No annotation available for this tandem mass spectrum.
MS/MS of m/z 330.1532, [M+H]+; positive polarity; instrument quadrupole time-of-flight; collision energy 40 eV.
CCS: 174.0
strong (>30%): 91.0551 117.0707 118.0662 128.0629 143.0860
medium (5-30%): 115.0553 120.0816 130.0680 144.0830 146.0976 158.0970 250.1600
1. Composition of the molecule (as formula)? C19H23NO2S
2. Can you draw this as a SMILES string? CS(=O)(=O)Cc1ccccc1NCCC1CC1c1ccccc1
